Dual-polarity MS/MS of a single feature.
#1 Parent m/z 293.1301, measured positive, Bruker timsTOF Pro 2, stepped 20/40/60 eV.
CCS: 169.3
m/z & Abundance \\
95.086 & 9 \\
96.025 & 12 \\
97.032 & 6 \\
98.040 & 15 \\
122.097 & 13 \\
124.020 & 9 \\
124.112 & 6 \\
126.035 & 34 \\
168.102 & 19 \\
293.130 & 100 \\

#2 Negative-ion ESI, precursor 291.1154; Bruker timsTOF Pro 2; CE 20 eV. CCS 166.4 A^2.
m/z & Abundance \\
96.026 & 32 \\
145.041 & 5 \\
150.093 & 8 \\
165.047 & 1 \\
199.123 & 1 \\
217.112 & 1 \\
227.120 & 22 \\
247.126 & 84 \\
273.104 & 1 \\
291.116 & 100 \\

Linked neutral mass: 292.1228 from 293.1301 as [M+H]+; 292.1227 from 291.1154 as [M-H]-
Formula	C15H17FN2O3
Fragments	from the [M-H]- precursor, 247.126 C14H16FN2O-, 150.093 C9H12NO-, 145.041 C8H5N2O-, 96.026 C5H3FN-
Smiles	C12CCCCC1CC(C(=O)O)N2C(=O)c1cncc(F)c1
Name	1-(5-fluoropyridine-3-carbonyl)-octahydro-1H-indole-2-carboxylic acid
